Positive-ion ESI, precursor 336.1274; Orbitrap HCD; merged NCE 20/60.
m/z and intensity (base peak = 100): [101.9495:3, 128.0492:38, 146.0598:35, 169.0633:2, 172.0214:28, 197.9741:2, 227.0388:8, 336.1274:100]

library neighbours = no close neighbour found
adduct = [M+H]+
candidate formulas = C18H17N5S (-1.0 ppm), C12H16F3N5O3 (-1.2 ppm), C17H21NO4S (+3.0 ppm), C12H19ClF5N3 (+4.0 ppm); 27 CHNOPSFCl formulas within 5 ppm
formula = C18H17N5S
fragments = 128.0492 C9H6N+
smiles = c1ccc2nc(-c3nn4c(C5CCCCC5)nnc4s3)ccc2c1
